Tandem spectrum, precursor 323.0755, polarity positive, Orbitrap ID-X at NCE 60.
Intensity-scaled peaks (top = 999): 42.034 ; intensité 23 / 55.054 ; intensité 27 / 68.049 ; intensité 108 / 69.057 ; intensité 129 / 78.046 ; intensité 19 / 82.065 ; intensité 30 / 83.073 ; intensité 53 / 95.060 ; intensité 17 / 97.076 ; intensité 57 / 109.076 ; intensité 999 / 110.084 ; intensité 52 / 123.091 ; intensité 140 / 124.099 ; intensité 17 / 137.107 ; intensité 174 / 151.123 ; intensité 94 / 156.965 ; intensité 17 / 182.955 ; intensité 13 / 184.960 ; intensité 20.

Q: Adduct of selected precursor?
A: [M+H]+
Q: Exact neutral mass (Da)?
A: 322.0681
Q: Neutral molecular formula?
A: C15H19BrN2O
Q: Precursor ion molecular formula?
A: C15H20BrN2O+
Q: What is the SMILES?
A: Cc1n[nH]c(C)c1CCCCOc1ccc(Br)cc1
